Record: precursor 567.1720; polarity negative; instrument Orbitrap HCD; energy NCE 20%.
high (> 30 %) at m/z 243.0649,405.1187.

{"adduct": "[M-H]-", "formula": "C26H32O14", "fragments": "405.1187 C20H21O9-", "class": "Phenylpropanoids and polyketides > Stilbenes > Stilbene glycosides", "np_class": "Shikimates and Phenylpropanoids / Stilbenoids / Monomeric stilbenes", "groups": "phenol; alcohol; glycoside; benzene ring", "smiles": "OCC1OC(Oc2cc(O)cc(C=Cc3ccc(OC4OC(CO)C(O)C(O)C4O)cc3O)c2)C(O)C(O)C1O", "name": "Mulberroside A", "main_family": "Moraceae"}
